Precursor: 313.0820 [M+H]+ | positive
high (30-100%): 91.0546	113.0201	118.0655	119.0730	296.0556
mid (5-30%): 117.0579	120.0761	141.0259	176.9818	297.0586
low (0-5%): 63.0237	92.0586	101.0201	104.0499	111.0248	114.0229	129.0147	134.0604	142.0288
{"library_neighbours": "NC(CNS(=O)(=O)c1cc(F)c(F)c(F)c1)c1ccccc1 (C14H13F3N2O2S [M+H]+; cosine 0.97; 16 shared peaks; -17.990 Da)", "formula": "C14H14F2N2O2S", "diagnostic_ions": "91.0546 = benzyl/tropylium", "rdbe": "8", "smiles": "NC(CNS(=O)(=O)c1cc(F)ccc1F)c1ccccc1", "instrument": "Bruker timsTOF Pro 2", "collision_energy": "stepped 20/40/60 eV", "ccs": "170.1"}
